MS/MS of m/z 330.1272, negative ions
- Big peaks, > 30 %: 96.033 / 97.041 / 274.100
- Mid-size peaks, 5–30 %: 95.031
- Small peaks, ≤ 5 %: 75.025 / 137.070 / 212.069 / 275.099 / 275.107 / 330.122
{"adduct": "[M-H]-", "neutral_mass": "331.1332", "candidate_formulas": "C16H23ClFNO3 (-1.7 ppm), C17H18FN3O3 (+3.8 ppm), C10H23F2N5OS2 (+9.9 ppm); 55 CHNOPSFCl formulas within 10 ppm", "formula": "C17H18FN3O3", "precursor_ion": "C17H17FN3O3-", "smiles": "Cc1cc(NC(=O)C2CCN(C(=O)c3ccccc3F)CC2)no1", "instrument": "Bruker timsTOF Pro 2", "collision_energy": "40 eV", "ccs": "186.3"}
